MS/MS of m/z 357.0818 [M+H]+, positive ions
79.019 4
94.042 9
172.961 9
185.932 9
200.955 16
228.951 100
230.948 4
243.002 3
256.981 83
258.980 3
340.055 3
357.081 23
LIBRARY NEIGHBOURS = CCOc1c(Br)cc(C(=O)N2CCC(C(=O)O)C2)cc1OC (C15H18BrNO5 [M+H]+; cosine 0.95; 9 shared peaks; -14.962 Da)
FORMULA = C15H21BrN2O3
SMILES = CCOc1c(Br)cc(C(=O)N2CCC(N)CC2)cc1OC
INSTRUMENT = Bruker timsTOF Pro 2
COLLISION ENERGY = stepped 20/40/60 eV
CCS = 178.0
